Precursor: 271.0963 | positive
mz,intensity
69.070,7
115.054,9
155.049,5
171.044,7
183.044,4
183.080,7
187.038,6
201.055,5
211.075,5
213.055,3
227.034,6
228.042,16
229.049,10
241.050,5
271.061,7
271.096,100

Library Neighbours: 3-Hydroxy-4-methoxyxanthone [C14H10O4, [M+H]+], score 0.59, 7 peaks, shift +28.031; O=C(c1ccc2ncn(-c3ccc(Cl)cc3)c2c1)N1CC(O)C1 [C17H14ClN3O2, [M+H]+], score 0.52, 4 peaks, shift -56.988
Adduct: [M+H]+
Neutral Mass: 270.0892
Formula: C16H14O4
Precursor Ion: C16H15O4+
Fragments: 187.038 C11H7O3+, 171.044 C11H7O2+, 69.070 C5H9+
Diagnostic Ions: 69.070 = prenyl cation
Class: Coumarins and derivatives
Smiles: CC(C)=CCc1c2ccoc2c(O)c2oc(=O)ccc12
Name: Alloimperatorin
Instrument: Orbitrap ID-X, MSn scans merged into one pseudo-MS2
Collision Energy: stepped or merged NCE 20/40/45/60
